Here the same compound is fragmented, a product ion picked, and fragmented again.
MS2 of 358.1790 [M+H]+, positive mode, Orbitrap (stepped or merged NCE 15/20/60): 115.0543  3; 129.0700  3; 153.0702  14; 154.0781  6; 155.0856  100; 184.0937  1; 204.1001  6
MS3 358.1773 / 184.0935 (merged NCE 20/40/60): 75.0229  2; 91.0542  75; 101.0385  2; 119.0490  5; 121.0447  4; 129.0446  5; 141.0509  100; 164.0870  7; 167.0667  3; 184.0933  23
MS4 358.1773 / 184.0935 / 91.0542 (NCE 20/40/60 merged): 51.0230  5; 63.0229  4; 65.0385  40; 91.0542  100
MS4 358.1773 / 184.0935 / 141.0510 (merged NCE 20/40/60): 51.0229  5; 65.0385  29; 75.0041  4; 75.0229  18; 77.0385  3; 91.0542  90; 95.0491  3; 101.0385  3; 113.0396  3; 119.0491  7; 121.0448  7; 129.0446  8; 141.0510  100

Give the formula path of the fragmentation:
C22H23F3N+, minus C12H11F gives C10H12F2N+, minus C3H5F2N gives C7H7+
C22H23F3N+, minus C12H11F gives C10H12F2N+, minus C2H5N gives C8H7F2+
{"formula": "C22H22F3N", "class": "Benzenoids / Naphthalenes", "name": "Cinacalcet", "smiles": "C(CCc1cccc(C(F)(F)F)c1)NC(C)c1cccc2ccccc12"}
